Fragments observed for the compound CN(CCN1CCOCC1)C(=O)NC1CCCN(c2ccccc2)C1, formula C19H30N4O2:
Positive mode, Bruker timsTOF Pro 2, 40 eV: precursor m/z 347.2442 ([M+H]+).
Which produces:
104.0499 22
114.0918 109
132.0812 80
158.0969 50
160.1124 999
203.1182 393
CCS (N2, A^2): 187.3
